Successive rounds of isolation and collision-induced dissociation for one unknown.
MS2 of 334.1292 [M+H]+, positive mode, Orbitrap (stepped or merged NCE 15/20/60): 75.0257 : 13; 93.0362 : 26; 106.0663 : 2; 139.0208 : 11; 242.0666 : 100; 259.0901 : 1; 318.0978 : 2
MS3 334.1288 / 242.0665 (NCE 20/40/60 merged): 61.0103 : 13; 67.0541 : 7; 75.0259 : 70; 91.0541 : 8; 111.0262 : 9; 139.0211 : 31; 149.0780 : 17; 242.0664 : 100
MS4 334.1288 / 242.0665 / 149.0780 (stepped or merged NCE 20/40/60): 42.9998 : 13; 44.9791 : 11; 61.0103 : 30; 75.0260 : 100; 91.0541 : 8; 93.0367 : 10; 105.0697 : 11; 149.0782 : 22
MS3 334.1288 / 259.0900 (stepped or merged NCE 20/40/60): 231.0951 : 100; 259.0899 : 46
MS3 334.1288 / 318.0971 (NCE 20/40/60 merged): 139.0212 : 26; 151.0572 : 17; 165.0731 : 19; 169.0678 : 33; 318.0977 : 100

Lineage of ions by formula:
C17H24NO2SSi+, minus C7H8 gives C10H16NO2SSi+, minus CH3NO2S gives C9H13Si+
C17H24NO2SSi+, minus CH4 gives C16H20NO2SSi+
formula	C17H23NO2SSi
smiles	Cc1ccc(S(=O)(=O)NC[Si](C)(C)Cc2ccccc2)cc1
